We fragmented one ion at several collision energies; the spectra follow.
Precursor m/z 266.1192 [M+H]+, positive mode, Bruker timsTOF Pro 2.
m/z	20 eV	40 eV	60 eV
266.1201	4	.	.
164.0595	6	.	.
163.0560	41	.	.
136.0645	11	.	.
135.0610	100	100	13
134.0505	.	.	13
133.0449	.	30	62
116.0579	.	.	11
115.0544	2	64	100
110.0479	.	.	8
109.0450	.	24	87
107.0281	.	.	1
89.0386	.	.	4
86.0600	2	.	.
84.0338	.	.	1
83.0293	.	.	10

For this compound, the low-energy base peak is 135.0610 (C9H8F+) and the high-energy base peak is 115.0544 (C9H7+).
{"formula": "C14H16FNO3", "smiles": "O=C(O)CCCNC(=O)C1(c2ccccc2F)CC1"}
